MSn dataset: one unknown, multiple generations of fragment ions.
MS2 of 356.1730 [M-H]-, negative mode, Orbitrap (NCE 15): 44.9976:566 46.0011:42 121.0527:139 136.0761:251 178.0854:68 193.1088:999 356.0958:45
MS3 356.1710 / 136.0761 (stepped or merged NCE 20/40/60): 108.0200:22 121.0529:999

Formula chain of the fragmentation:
C18H22N5O3-, minus C10H12N4O2 gives C8H10NO-
Q: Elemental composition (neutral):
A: C18H23N5O3
Q: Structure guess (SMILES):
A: COc1ccc(NC(=O)Nc2cnc(OC)nc2N2CCCC2)c(C)c1
